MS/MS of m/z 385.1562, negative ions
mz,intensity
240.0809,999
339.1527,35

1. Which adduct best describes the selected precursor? [M+HCOO]-
2. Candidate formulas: C15H24N4O3S (+3.2 ppm), C14H26ClFN2O4 (+4.4 ppm), C12H28N4O3S2 (-6.7 ppm), C14H28O7S (+7.1 ppm), C17H25ClN2O3 (+7.7 ppm); 44 CHNOPSFCl formulas within 10 ppm
3. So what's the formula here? C15H24N4O3S
4. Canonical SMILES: CC(C)(C)NC(=O)N1CCN(c2ccc(S(N)(=O)=O)cc2)CC1
5. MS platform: Bruker timsTOF Pro 2
6. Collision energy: 40 eV
7. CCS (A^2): 201.0
